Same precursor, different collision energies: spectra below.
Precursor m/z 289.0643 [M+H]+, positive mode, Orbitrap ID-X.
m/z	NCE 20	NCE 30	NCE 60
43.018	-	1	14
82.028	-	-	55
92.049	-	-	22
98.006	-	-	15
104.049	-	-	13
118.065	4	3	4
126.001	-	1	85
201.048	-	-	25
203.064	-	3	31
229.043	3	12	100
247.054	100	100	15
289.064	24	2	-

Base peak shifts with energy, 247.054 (C12H11N2O2S+) first, then 229.043 (C12H9N2OS+) at the top of the ramp.
FRAGMENTS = 247.054 C12H11N2O2S+; 229.043 C12H9N2OS+; 203.064 C11H11N2S+; 201.048 C11H9N2S+; 126.001 C5H4NOS+; 104.049 C7H6N+; 92.049 C6H6N+; 43.018 C2H3O+
FORMULA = C14H12N2O3S
SMILES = CC(=O)N(c1ccccc1)c1nc(C=CC(=O)O)cs1
